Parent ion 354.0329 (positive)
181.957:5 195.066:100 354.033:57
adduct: [M+Na]+
formula: C17H14ClNO2S
fragments: 195.066 C11H10NNaO+, 181.957 C6H4ClNaOS+
name: 4-[(3-chlorobenzenesulfinyl)methyl]-5-methyl-2-phenyl-1,3-oxazole
smiles: Cc1oc(-c2ccccc2)nc1CS(=O)c1cccc(Cl)c1
instrument: Bruker timsTOF Pro 2
collision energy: stepped 20/40/60 eV
ccs: 180.7
